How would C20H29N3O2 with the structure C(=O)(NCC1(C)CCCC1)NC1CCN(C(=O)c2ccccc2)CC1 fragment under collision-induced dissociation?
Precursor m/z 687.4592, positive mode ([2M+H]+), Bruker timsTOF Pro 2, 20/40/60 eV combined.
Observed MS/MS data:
105.0340 -- 8
114.1283 -- 5
188.1078 -- 15
205.1347 -- 44
231.1142 -- 13
344.2349 -- 100
CCS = 271.8
